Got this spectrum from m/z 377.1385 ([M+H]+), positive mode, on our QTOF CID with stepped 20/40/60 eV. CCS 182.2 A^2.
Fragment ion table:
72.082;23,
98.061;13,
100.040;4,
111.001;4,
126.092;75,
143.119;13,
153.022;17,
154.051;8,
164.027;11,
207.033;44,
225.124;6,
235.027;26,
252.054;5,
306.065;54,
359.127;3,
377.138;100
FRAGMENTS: 306.065 C14H13ClN3O3+; 207.033 C10H8ClN2O+; 126.092 C7H12NO+
NEUTRAL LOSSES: C4H9N (pyrrolidine) to 306.065
FORMULA: C18H21ClN4O3
RDBE: 10
SMILES: O=C(CCNC(=O)CCc1nc(-c2ccc(Cl)cc2)no1)N1CCCC1
